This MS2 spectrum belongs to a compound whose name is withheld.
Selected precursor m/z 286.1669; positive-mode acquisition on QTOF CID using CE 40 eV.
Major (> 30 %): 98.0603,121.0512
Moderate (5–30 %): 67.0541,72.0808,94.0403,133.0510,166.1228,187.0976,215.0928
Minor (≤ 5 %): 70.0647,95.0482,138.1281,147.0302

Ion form [M+H]+; neutral M computed as 286.1669 - 1.0073 = 285.1596.
Mass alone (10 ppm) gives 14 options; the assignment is C15H19N5O, error +2.3 ppm, RDBE 9.
Major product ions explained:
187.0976 C10H11N4+, loss of C5H9NO
166.1228 C10H16NO+, loss of C5H4N4
133.0510 C6H5N4+, loss of C9H15NO
121.0512 C5H5N4+, loss of C10H15NO
98.0603 C5H8NO+, loss of C10H12N4
72.0808 C4H10N+, loss of C11H10N4O
67.0541 C5H7+, loss of C10H13N5O
The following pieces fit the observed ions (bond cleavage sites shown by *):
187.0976 *C1CCC(Nc2nccc(C#N)n2)C1
166.1228 *C1CCC(C(=O)N2CCCC2)C1
133.0510 *C(*)Nc1nccc(C#N)n1
121.0512 *Nc1nccc(C#N)n1
The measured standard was 2-{[(1S,3R)-3-(pyrrolidine-1-carbonyl)cyclopentyl]amino}pyrimidine-4-carbonitrile (C15H19N5O), SMILES N#Cc1ccnc(NC2CCC(C(=O)N3CCCC3)C2)n1.
